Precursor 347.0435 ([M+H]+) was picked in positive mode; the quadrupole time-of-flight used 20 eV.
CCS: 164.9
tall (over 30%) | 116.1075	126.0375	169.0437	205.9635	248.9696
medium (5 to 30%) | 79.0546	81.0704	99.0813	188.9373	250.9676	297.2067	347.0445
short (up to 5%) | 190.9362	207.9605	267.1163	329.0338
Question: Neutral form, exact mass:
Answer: 346.0351
Question: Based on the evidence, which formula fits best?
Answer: C13H19BrN2O2S
Question: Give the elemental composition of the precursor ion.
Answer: C13H20BrN2O2S+
Question: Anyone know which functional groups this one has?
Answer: alcohol; urea; thiophene; aryl bromide
Question: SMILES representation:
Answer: O=C(NCCc1ccc(Br)s1)NC1(CCO)CCC1
Question: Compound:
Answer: 1-[2-(5-bromothiophen-2-yl)ethyl]-3-[1-(2-hydroxyethyl)cyclobutyl]urea
